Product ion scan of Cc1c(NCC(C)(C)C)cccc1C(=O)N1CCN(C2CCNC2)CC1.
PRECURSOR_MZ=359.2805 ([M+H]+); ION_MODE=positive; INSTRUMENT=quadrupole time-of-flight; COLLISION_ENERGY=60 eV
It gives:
204.1392 27 C13H18NO+
176.1445 56 C12H18N+
161.1205 34 C11H15N+
160.1127 29 C11H14N+
146.0974 51 C10H12N+
132.0817 18 C9H10N+
120.0816 100 C8H10N+
108.0814 40 C7H10N+
106.0660 93 C7H8N+
91.0547 21 C7H7+
79.0547 32 C6H7+
77.0390 24 C6H5+
